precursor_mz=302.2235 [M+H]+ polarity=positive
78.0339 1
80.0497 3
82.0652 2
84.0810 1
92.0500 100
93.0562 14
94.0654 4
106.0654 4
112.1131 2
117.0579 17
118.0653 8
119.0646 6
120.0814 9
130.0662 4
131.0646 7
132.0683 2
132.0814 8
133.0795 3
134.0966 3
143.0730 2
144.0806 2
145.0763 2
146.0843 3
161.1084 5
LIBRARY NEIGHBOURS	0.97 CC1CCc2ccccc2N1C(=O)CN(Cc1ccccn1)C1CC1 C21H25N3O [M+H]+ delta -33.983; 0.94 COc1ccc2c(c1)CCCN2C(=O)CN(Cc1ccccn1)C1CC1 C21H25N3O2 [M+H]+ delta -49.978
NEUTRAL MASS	301.2154
CANDIDATE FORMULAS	C18H27N3O (+2.7 ppm), C13H27F4N3 (+7.0 ppm), C11H24FN9 (+7.8 ppm), C15H31N3OS (-8.5 ppm); 8 CHNOPSFCl formulas within 10 ppm
FORMULA	C18H27N3O
PRECURSOR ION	C18H28N3O+
GROUPS	amide, tertiary amine, pyridine, piperidine
SMILES	c1(CN(CC(=O)N2CCCCC2CC)C2CC2)ccccn1
INSTRUMENT	Bruker timsTOF Pro 2
COLLISION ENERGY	60 eV
CCS	174.4
